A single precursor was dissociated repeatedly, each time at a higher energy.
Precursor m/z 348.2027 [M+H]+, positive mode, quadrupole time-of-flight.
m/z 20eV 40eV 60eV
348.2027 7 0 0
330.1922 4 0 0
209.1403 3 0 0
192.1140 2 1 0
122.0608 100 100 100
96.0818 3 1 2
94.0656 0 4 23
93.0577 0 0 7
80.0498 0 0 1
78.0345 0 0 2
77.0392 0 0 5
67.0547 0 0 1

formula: C17H25N5O3
smiles: Cc1ccn(C)c1C(=O)NCC1CC(c2nn(C)c(=O)n2C)CC1O
